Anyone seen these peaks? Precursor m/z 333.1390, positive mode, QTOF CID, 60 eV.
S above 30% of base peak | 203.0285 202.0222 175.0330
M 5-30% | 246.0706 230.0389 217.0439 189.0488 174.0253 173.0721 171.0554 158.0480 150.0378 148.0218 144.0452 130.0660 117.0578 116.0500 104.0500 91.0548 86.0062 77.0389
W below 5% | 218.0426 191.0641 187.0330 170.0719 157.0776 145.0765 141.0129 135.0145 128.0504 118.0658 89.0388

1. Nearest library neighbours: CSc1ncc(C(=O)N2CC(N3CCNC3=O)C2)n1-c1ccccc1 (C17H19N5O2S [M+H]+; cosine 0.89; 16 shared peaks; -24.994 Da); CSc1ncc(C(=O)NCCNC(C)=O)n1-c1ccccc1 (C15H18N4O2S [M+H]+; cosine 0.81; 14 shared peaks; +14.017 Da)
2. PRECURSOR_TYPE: [M+H]+
3. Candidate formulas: C11H23F3N4S2 (+0.3 ppm), C16H20N4O2S (+3.1 ppm), C18H18F2N2O2 (-5.8 ppm); 64 CHNOPSFCl formulas within 10 ppm
4. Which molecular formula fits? C16H20N4O2S
5. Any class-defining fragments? 77.0389 = phenyl
6. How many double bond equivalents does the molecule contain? 9
7. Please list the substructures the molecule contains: amide, thioether, benzene ring, imidazole
8. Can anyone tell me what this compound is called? 2,2-dimethyl-3-{[2-(methylsulfanyl)-1-phenyl-1H-imidazol-5-yl]formamido}propanamide
9. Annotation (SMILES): c1(-n2c(C(=O)NCC(C)(C)C(N)=O)cnc2SC)ccccc1
